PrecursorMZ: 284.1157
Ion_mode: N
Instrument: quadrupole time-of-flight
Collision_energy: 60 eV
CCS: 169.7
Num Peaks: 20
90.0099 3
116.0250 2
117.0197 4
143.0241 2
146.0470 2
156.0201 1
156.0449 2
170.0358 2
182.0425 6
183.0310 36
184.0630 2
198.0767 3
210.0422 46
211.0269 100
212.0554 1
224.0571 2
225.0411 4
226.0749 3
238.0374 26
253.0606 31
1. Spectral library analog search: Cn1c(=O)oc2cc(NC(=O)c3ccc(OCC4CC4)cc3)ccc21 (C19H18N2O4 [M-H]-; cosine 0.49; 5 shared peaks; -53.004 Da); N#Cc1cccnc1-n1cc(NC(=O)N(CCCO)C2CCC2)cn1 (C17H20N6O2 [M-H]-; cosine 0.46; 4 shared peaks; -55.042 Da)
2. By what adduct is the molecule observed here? [M-H]-
3. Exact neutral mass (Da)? 285.1226
4. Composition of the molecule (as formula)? C14H15N5O2
5. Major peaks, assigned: 253.0606 C12H7N5O2-, 117.0197 C5HN4-
6. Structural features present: methoxy; aniline nitrogen; benzene ring; pyrazole; pyrimidine
7. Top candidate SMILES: COc1cc(Nc2ncnc3c2cnn3C)cc(OC)c1
